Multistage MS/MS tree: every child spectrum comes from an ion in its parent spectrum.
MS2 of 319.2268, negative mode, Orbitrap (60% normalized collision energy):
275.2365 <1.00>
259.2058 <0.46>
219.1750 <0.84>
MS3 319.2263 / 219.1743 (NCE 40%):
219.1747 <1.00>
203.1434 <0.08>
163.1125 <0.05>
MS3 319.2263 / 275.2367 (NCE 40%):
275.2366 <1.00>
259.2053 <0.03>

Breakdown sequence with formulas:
C20H31O3-, minus C5H8O2 gives C15H23O-
C20H31O3-, minus CO2 gives C19H31O-
Question: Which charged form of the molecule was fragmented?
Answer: [M-H]-
Question: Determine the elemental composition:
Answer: C20H32O3
Question: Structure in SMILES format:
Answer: CC1=C(CCC(C)CC(=O)O)C2(C)CCCC(C)(C)C2CC1=O
